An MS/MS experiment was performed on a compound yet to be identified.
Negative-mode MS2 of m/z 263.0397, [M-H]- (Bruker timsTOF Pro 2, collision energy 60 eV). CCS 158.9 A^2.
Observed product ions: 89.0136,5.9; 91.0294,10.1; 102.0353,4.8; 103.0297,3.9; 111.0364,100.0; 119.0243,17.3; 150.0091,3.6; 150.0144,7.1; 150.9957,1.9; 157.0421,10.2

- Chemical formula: C13H10ClFN2O
- Structure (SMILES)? O=C(Cc1ccc(Cl)cc1)Nc1ccncc1F
